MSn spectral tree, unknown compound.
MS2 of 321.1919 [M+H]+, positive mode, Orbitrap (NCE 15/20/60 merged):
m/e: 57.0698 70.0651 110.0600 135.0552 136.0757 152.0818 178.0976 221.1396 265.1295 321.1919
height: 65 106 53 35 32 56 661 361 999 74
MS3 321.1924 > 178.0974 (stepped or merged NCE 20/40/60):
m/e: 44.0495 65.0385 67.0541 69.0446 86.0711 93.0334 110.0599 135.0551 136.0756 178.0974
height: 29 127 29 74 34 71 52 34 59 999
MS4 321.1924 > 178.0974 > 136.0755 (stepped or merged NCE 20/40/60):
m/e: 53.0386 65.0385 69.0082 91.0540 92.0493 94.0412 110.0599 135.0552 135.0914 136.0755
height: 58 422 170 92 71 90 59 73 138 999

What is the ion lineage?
C16H25N4O3+ -(C7H13NO2)-> C9H12N3O+ -(CH2N2)-> C8H10NO+
Question: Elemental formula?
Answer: C16H24N4O3
Question: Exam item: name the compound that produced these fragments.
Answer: tert-butyl 4-(4-cyclopropyl-6-oxo-1,6-dihydropyrimidin-2-yl)piperazine-1-carboxylate
Question: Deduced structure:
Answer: [nH]1c(N2CCN(C(=O)OC(C)(C)C)CC2)nc(C2CC2)cc1=O
